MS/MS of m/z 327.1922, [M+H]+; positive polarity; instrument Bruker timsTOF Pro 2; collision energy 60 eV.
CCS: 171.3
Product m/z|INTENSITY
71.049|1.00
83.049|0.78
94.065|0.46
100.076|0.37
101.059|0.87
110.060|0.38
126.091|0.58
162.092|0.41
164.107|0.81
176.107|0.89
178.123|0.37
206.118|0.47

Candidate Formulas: C9H26N8O3S (+0.2 ppm), C15H32FO2PS (+1.4 ppm), C16H26N2O5 (+2.3 ppm), C16H26F4O2 (-6.0 ppm); 31 CHNOPSFCl formulas within 10 ppm
Formula: C16H26N2O5
Fragments: 176.107 C11H14NO+; 164.107 C10H14NO+; 101.059 C5H9O2+; 83.049 C5H7O+; 71.049 C4H7O+
Groups: amide, pyrrolidine
Name: (3aR,7aR)-2-(4-ethoxyoxane-4-carbonyl)-octahydropyrano[3,4-c]pyrrole-7a-carboxamide
Smiles: CCOC1(C(=O)N2CC3COCCC3(C(N)=O)C2)CCOCC1
